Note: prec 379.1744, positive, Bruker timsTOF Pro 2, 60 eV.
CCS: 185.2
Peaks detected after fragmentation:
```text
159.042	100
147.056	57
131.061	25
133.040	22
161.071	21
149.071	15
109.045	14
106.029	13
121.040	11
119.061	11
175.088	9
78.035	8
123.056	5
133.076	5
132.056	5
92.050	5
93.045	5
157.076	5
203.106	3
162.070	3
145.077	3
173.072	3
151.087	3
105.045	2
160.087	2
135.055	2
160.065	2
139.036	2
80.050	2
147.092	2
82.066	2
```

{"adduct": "[M+H]+", "formula": "C19H21F3N4O", "smiles": "NC(=O)c1cccnc1N1CCCN(Cc2ccc(C(F)(F)F)cc2)CC1"}
